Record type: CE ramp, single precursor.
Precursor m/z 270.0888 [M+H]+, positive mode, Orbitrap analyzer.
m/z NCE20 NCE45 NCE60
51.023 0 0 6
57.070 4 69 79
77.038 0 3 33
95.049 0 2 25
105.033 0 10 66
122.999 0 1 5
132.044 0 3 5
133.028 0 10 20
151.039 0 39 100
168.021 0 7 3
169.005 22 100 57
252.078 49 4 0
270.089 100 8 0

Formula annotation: C13H16ClNO3. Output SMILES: CC(C)(C)C(=O)NCc1ccc(Cl)c(C(=O)O)c1. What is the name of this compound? 2-chloro-5-[(2,2-dimethylpropanamido)methyl]benzoic acid.
